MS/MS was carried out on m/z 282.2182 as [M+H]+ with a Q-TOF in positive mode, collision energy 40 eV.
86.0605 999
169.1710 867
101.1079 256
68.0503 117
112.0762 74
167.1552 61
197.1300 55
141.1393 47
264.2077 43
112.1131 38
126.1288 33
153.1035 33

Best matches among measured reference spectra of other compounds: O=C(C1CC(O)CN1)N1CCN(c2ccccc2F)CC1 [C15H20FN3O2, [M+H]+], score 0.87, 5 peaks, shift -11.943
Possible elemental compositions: C8H27N9S (-0.3 ppm), C15H27N3O2 (+2.1 ppm), C8H24FN9O (+7.6 ppm); 5 CHNOPSFCl formulas within 10 ppm
Which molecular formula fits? C15H27N3O2
Determine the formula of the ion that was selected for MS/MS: C15H28N3O2+
Compound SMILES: O=C(C1CC(O)CN1)N1CCCN(C2CCCC2)CC1
